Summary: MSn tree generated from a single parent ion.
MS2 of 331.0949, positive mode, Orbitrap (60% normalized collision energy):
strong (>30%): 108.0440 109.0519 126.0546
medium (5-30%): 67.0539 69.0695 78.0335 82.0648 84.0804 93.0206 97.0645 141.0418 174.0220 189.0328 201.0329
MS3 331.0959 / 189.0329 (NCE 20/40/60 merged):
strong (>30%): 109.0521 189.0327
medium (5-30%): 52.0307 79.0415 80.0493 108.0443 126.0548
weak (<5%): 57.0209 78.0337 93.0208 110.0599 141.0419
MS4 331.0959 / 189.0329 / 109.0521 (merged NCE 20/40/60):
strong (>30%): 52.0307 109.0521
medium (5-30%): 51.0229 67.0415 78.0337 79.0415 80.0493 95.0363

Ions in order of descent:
C13H19N2O6S+, minus C7H10O3 gives C6H9N2O3S+, minus H2NO2S gives C6H7NO+
Which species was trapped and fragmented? [M+H]+. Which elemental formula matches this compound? C13H18N2O6S. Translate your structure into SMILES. COc1cncc(S(=O)(=O)NCC2(C(=O)O)CCOCC2)c1.
